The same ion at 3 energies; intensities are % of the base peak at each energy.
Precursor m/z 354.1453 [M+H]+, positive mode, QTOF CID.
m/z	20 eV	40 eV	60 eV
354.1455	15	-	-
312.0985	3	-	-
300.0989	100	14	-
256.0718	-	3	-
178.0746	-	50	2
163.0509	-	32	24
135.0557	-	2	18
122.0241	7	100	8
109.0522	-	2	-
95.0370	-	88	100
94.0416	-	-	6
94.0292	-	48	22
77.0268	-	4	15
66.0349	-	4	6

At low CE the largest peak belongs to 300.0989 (C15H14N3O4+); by high CE, 95.0370 (C5H5NO+) is largest.
{"fragments": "300.0989 C15H14N3O4+, 178.0746 C9H10N2O2+, 163.0509 C8H7N2O2+, 95.0370 C5H5NO+, 94.0292 C5H4NO+, 77.0268 C5H3N+", "formula": "C19H19N3O4", "smiles": "COc1ccc(-c2noc(-c3ccnc(OC4CCC4)c3)n2)cc1OC"}
